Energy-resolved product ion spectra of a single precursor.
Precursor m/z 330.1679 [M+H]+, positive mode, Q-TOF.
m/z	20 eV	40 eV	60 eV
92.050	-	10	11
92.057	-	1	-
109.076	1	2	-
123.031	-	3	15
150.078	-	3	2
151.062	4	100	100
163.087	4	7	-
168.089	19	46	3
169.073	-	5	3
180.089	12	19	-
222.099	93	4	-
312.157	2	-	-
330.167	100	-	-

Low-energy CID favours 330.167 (C15H20N7O2+), whereas high-energy CID favours 151.062 (C6H7N4O+).
fragments	222.099 C9H12N5O2+; 180.089 C7H10N5O+; 168.089 C6H10N5O+; 151.062 C6H7N4O+; 123.031 C4H3N4O+; 92.050 C6H6N+
formula	C15H19N7O2
smiles	c1(CNC(=O)CCNC(=O)c2nc3n(n2)CCCN3)cccnc1
